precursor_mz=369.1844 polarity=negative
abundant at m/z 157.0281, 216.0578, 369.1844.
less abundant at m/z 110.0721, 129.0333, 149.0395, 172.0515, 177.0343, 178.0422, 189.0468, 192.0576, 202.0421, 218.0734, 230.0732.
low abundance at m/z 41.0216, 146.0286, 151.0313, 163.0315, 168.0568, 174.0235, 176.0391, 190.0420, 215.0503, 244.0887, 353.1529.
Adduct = [M-H]-
Formula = C19H23FN6O
Smiles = COc1ccc2c(NC3CCCN(c4cc(C)nn4C)C3)ncnc2c1F
Instrument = Orbitrap ID-X, MSn scans merged into one pseudo-MS2
Collision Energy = NCE 20/40/45/60 merged
